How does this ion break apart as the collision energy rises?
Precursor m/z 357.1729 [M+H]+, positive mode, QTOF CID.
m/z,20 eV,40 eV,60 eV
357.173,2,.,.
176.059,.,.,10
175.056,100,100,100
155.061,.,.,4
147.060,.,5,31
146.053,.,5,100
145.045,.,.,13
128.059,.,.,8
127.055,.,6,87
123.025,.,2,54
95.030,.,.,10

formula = C19H21FN4O2
smiles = COC1CN(Cc2ccc(-c3ccccc3F)o2)CC1c1cn(C)nn1
